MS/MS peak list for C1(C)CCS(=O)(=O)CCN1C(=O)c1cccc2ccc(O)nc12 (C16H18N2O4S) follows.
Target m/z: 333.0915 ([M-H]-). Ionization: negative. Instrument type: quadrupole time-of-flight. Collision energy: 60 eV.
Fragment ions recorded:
M/Z	144.046	116.050	90.986	63.963
relative abundance	1.00	0.20	0.15	0.08
CCS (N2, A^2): 171.3
